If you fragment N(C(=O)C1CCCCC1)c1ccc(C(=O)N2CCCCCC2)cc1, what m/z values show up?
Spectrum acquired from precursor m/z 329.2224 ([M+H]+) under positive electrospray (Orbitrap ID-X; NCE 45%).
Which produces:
# major
120.044 / 230.118 / 329.222
# moderate
55.054 / 83.085 / 98.096 / 126.091
# minor
121.028
